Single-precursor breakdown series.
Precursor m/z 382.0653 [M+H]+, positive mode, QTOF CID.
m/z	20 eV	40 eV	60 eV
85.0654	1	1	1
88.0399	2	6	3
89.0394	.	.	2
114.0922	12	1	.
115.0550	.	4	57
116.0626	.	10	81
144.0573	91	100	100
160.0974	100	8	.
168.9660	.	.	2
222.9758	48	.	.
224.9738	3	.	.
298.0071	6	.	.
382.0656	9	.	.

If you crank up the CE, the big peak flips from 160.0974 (C7H14NO3+) to 144.0573 (C10H8O+).
fragments	222.9758 C10H8BrO+; 160.0974 C7H14NO3+; 144.0573 C10H8O+; 116.0626 C9H8+; 115.0550 C9H7+; 114.0922 C6H12NO+
formula	C17H20BrNO4
smiles	O=C(O)CN(C(=O)C1CC1c1cccc(Br)c1)C1CCOCC1
